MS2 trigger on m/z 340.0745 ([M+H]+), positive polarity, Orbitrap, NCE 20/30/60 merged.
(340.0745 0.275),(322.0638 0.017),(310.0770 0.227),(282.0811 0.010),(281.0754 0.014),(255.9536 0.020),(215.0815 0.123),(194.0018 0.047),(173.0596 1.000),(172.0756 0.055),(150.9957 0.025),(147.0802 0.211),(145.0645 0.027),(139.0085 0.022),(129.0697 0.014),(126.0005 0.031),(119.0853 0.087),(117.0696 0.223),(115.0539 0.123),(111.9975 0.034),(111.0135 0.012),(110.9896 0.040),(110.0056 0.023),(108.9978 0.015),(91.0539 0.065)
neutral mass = 339.0678
formula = C17H13N3O3S
fragments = 173.0596 C11H9O2+, 147.0802 C10H11O+, 119.0853 C9H11+, 117.0696 C9H9+, 115.0539 C9H7+
name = 3,6-dimethyl-N-[4-(2-thienyl)-1,2,5-oxadiazol-3-yl]-1-benzofuran-2-carboxamide
smiles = Cc1ccc2c(C)c(C(=O)Nc3nonc3-c3cccs3)oc2c1
